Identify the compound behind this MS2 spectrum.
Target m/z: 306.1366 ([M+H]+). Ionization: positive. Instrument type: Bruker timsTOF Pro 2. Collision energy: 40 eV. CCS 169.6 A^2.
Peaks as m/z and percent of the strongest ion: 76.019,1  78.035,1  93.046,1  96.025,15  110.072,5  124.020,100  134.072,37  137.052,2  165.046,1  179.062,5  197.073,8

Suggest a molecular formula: C14H16FN5O2. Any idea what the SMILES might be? COC1CC(c2nc(C)n[nH]2)N(C(=O)c2ccncc2F)C1.
